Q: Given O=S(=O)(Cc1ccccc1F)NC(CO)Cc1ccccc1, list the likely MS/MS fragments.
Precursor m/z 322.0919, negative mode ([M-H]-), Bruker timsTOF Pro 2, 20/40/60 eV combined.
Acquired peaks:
strong (>30%): 322.0926 [C16H17FNO3S-] 188.0188 [C7H7FNO2S-] 168.0128 [C7H6NO2S-]
medium (5-30%): 254.1193 162.0561 120.0457 118.0664 [C8H8N-] 116.0505 [C8H6N-] 92.0510
weak (<5%): 230.0291 [C9H9FNO3S-] 213.0461 [C9H11NO3S-] 182.0284 [C8H8NO2S-] 121.9915 [C2H4NO3S-] 78.9732 [HNO2S-] 63.9626 [O2S-]
CCS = 172.0
